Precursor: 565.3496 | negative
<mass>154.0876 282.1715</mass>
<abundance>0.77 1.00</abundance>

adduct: [2M-H]-
formula: C15H25NO4
smiles: CCC(CC)(CNC(=O)C12CCCC1OCC2)C(=O)O
instrument: Bruker timsTOF Pro 2
collision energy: 60 eV
ccs: 233.3
